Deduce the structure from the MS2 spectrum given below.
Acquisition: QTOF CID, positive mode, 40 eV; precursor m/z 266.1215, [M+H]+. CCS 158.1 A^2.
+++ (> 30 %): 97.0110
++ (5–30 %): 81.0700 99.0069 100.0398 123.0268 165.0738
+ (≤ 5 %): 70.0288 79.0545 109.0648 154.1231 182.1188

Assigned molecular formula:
C14H19NO2S
Any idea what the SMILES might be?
O=C(N1CC(O)C1)C1(c2cccs2)CCCCC1
Compound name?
1-[1-(thiophen-2-yl)cyclohexanecarbonyl]azetidin-3-ol
